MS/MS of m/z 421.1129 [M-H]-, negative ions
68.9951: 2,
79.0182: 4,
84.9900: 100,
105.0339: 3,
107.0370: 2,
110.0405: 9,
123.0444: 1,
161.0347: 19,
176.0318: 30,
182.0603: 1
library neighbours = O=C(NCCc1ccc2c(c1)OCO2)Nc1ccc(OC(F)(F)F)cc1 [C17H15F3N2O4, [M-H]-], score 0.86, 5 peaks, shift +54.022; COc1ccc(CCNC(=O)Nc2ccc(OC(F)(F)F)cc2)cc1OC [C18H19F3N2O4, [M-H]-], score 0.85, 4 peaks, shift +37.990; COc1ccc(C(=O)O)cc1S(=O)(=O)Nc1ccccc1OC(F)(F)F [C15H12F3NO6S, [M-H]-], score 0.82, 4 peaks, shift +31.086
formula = C19H17F3N4O4
precursor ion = C19H16F3N4O4-
fragments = 105.0339 C7H5O-, 84.9900 CF3O-
smiles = O=C(NCCCn1nc(-c2ccco2)ccc1=O)Nc1ccc(OC(F)(F)F)cc1
instrument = Orbitrap ID-X
collision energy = NCE 60
